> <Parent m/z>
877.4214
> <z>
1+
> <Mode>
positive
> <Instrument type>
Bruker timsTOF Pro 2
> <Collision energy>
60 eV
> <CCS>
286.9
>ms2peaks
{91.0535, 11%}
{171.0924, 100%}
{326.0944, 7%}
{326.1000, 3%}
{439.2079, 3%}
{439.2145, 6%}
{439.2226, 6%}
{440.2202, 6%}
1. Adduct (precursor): [2M+H]+
2. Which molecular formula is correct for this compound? C24H30N4O2S
3. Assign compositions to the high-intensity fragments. 171.0924 C11H11N2+; 91.0535 C7H7+
4. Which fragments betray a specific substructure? 91.0535 = benzyl/tropylium
5. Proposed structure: CN(C1CCCCC1)S(=O)(=O)c1cccc(NCc2nccn2Cc2ccccc2)c1
